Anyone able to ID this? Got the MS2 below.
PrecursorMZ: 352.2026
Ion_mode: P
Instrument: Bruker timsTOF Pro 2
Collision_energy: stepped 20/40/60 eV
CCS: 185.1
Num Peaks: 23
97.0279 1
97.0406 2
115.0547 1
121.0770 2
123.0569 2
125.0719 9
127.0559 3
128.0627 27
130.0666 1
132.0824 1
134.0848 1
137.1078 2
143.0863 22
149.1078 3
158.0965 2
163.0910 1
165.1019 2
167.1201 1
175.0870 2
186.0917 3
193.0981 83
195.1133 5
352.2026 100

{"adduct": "[M+H]+", "formula": "C21H25N3O2", "smiles": "CCn1ccnc1C1OCCC1C(=O)N1Cc2ccccc2C2(CC2)C1"}
